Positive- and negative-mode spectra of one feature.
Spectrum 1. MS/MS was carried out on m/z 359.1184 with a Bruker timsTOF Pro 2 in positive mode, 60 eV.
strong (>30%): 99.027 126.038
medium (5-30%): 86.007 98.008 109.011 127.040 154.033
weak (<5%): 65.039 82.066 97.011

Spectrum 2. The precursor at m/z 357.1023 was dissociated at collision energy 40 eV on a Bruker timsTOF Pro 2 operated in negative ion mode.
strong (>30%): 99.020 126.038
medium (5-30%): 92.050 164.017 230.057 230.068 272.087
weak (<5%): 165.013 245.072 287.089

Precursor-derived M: 358.1111 from 359.1184 as [M+H]+, 358.1096 from 357.1023 as [M-H]-.
Formula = C17H18N4O3S
Fragments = from the [M+H]+ precursor, 154.033 C7H8NOS+, 126.038 C6H8NS+, 109.011 C6H5S+, 97.011 C5H5S+, 86.007 C3H4NS+
Smiles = CC(C)c1scnc1C(=O)Nc1ccc(CN2C(=O)CNC2=O)cc1
